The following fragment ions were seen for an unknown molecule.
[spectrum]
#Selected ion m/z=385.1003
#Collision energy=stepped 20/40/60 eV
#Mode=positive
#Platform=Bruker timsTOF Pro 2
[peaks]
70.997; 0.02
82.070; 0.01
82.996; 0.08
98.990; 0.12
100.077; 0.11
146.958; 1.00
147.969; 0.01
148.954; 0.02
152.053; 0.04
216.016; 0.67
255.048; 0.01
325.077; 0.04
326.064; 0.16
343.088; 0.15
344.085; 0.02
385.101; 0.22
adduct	[M+H]+
formula	C15H20N4O4S2
smiles	CC(=O)NC(C)(C)c1noc(C2CCCN2S(=O)(=O)c2cccs2)n1
